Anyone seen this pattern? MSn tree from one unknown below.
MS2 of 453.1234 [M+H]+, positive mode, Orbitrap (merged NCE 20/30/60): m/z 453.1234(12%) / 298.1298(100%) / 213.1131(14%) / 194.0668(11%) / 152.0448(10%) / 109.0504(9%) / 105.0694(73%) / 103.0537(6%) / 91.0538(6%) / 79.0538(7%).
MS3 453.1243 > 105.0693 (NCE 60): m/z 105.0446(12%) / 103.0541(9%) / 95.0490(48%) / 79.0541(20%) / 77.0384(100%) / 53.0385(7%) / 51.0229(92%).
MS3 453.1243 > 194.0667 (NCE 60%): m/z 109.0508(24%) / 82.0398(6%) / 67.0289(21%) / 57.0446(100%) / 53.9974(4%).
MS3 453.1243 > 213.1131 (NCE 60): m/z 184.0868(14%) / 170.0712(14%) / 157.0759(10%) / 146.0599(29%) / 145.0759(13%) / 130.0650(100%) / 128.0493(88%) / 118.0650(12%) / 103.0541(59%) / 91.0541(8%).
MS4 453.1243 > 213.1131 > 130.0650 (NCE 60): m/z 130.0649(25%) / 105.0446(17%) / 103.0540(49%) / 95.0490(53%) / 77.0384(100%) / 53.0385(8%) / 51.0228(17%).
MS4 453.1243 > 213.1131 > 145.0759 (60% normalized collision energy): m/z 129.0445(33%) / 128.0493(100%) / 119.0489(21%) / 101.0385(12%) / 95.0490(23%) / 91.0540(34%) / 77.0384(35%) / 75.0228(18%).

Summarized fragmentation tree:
C22H19ClFN6O2+ -(C14H10ClFN6O2)-> C8H9+
Elemental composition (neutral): C22H18ClFN6O2. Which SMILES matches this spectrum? Cn1c(=O)c2c(n(C)c1=O)n1c(-c3c(F)cccc3Cl)nnc1n2CCc1ccccc1.
